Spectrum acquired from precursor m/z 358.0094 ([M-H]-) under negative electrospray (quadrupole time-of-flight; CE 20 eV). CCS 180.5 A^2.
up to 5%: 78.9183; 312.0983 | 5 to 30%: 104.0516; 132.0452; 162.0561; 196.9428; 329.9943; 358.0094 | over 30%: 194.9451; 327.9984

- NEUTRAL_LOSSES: CH2O (formaldehyde) to 327.9984
- MolecularFormula: C17H14BrNO3
- Compound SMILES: O=C(NC(CO)c1ccccc1)c1cc2cc(Br)ccc2o1
- Structure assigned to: 5-bromo-N-(2-hydroxy-1-phenylethyl)-1-benzofuran-2-carboxamide
